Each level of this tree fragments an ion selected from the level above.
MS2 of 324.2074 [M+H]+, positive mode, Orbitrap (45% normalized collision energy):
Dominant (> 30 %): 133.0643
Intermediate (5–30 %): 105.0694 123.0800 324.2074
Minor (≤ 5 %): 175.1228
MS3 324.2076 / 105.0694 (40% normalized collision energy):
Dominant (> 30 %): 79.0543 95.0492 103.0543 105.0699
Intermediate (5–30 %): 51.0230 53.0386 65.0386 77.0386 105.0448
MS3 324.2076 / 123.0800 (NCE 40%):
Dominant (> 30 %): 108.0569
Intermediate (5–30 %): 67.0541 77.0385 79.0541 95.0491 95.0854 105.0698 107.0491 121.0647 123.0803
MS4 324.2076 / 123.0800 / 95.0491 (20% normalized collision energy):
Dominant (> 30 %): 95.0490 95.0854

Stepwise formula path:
C20H26N3O+, minus C12H17N3O gives C8H9+
Formula: C20H25N3O
Smiles: c1(C)ccc(C)c(C(=O)NCC2CCN(c3ccncc3)CC2)c1
